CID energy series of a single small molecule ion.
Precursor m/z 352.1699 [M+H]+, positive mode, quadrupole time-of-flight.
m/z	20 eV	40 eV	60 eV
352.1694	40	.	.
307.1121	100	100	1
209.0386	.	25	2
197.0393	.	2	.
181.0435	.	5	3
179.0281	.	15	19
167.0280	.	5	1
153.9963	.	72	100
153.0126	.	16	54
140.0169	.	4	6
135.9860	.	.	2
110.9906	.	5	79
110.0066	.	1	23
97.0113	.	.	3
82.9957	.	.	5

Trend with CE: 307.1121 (C15H19N2O3S+) dominant early, 153.9963 (C6H4NO2S+) dominant late.
Q: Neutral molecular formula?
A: C17H25N3O3S
Q: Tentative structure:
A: N1(C(=O)c2ccc(C(N)=O)s2)CC2(CCCC2)OCC1CN(C)C
